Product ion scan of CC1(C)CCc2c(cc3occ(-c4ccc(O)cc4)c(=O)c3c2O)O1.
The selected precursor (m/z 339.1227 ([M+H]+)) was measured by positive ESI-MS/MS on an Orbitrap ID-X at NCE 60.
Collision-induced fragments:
 mass/charge    Rel. Int.          Ion
    121.0282            5
    141.0180            3
    165.0181            8
    183.0287            6
    255.0650            4    C15H11O4+
    283.0600          100    C16H11O5+
